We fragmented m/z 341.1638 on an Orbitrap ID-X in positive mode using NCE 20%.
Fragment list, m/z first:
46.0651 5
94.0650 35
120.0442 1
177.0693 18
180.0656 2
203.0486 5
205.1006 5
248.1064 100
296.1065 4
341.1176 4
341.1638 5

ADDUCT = [M+H]+
FORMULA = C15H24N4O3S
SMILES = CN(C)S(=O)(=O)N1CCC(CNC(=O)Nc2ccccc2)CC1
